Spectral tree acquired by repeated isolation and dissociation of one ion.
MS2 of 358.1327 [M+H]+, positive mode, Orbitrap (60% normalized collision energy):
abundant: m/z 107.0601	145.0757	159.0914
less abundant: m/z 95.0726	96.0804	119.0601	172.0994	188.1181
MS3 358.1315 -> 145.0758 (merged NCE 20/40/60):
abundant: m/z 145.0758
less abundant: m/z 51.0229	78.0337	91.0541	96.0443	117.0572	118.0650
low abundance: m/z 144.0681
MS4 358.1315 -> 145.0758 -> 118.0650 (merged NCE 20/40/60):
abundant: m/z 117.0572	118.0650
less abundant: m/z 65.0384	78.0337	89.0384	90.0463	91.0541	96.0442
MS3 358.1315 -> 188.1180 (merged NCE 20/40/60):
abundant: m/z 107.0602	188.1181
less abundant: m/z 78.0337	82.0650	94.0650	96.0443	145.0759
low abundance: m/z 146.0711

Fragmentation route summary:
C19H21ClN3O2+ -(C10H12ClNO2)-> C9H9N2+ -(CHN)-> C8H8N+
C19H21ClN3O2+ -(C8H7ClO2)-> C11H14N3+
formula	C19H20ClN3O2
smiles	O=C(COc1ccc(Cl)cc1)N1CCC2CN(c3ccccn3)CC21
